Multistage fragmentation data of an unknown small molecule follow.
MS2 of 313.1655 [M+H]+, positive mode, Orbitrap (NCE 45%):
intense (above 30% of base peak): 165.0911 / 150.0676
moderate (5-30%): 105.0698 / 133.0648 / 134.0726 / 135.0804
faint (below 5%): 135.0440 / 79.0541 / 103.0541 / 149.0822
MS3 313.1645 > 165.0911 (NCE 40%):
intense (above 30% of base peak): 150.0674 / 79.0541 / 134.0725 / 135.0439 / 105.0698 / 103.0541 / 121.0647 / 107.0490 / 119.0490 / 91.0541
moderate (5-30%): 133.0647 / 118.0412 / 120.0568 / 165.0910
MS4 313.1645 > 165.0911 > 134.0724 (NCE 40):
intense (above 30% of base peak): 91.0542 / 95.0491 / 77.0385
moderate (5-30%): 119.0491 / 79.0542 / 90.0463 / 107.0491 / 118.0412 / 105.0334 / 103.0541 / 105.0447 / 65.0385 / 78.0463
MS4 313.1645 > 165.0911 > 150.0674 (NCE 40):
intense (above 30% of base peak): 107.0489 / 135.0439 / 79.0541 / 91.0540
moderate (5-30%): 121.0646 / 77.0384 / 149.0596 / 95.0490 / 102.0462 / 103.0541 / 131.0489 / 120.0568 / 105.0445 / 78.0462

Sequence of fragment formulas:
C17H21N4O2+ -(C7H8N4)-> C10H13O2+ -(CH3O)-> C9H10O+
C17H21N4O2+ -(C7H8N4)-> C10H13O2+ -(CH3)-> C9H10O2+
FORMULA	C17H20N4O2
SMILES	COc1ccc(CCNc2nccn3nc(C)cc23)cc1OC
